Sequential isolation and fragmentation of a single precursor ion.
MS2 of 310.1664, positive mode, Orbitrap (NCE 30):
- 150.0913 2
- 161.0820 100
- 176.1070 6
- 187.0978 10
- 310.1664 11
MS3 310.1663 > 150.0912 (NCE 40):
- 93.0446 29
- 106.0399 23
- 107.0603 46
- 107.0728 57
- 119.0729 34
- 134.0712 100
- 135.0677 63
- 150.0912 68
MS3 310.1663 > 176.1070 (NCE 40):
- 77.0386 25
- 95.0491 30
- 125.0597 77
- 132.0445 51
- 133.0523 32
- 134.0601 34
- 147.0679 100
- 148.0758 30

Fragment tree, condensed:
C17H20N5O+ -(C8H8N4)-> C9H12NO+
C17H20N5O+ -(C6H6N4)-> C11H14NO+
Adduct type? [M+H]+. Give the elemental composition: C17H19N5O. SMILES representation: COc1cccc(N2CCN(c3nccn4nccc34)CC2)c1.
